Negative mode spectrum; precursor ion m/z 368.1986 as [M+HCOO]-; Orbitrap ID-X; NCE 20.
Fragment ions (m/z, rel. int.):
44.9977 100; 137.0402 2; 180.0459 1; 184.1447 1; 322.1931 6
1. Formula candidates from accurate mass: C17H26FN3O2 (-1.6 ppm), C10H23F2N9O (+3.2 ppm), C19H30ClNO (-3.7 ppm), C12H29N5O3S (+4.0 ppm); 8 CHNOPSFCl formulas within 5 ppm
2. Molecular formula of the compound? C17H26FN3O2
3. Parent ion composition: C18H27FN3O4-
4. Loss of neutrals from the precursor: CH2O2 (formic acid from the adduct) to 322.1931
5. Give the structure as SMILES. CN(CCNC(=O)NCC(O)c1cccc(F)c1)C1CCCC1
